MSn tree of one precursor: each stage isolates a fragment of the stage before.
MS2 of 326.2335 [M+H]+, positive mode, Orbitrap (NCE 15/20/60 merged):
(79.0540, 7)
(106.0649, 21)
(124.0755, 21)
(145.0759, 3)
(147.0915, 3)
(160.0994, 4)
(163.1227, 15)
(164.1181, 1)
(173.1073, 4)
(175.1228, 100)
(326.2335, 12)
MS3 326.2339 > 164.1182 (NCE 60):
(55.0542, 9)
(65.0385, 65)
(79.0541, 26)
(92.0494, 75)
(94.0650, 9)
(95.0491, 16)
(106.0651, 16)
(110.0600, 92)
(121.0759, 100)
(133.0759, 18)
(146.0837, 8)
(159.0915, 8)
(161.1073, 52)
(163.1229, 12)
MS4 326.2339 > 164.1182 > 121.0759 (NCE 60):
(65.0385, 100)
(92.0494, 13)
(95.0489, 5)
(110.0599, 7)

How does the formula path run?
C19H28N5+ -(C10H14N2)-> C9H14N3+ -(C2H5N)-> C7H9N2+
- Empirical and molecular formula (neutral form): C19H27N5
- SMILES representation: n1ccc(C(C)(C)C)nc1NCc1ccc(C)nc1N1CCCC1
